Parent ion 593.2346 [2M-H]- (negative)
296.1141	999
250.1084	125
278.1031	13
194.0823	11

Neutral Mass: 297.1212
Formula: C14H19NO6
Fragments: 296.1141 C14H18NO6-, 250.1084 C13H16NO4-
Name: 3-[(3,5-dimethoxy-4-methylphenyl)formamido]-2-hydroxy-2-methylpropanoic acid
Smiles: C(=O)(O)C(C)(O)CNC(=O)c1cc(OC)c(C)c(OC)c1
Instrument: Bruker timsTOF Pro 2
Collision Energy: 40 eV
Ccs: 235.8
